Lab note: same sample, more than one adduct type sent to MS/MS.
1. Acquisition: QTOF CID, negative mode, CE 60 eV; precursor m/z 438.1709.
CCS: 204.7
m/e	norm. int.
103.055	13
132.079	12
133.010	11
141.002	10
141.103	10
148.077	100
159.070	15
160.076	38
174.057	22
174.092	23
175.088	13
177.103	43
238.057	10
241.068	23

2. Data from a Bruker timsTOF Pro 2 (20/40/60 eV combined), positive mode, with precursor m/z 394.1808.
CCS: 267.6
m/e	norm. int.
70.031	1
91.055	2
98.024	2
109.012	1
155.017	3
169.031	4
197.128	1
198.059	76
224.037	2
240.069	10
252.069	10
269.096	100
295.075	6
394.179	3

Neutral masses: 393.1727 from 438.1709 as [M+HCOO]-; 393.1735 from 394.1808 as [M+H]+.
Anyone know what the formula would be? C19H27N3O4S
Q: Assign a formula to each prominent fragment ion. from the [M+HCOO]- precursor, 177.103 C10H13N2O-; 174.092 C11H12NO-; 160.076 C10H10NO-; 159.070 C10H9NO-; 148.077 C9H10NO-
2D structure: O=C(NCCC(=O)N1CCS(=O)(=O)c2ccccc2C1)NC1CCCCC1
